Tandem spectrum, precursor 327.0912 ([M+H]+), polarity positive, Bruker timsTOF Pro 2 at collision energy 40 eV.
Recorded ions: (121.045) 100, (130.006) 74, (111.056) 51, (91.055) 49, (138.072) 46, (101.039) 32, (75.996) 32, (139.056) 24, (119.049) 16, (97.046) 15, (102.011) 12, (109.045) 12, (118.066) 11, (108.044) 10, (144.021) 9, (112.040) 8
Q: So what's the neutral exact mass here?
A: 326.0833
Q: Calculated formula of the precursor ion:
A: C15H17ClFN2O3+
Q: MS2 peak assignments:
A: 138.072 C8H9FN+, 121.045 C8H6F+, 101.039 C8H5+
Q: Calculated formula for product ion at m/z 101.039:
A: C8H5+
Q: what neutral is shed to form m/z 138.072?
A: C7H8ClNO3
Q: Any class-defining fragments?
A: 109.045 = fluorobenzyl
Q: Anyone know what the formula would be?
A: C15H16ClFN2O3
Q: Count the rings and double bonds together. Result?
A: 8
Q: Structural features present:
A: amide; alcohol; benzene ring; aryl fluoride; aryl chloride
Q: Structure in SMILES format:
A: Cc1noc(Cl)c1CCC(=O)NC(CO)c1cccc(F)c1
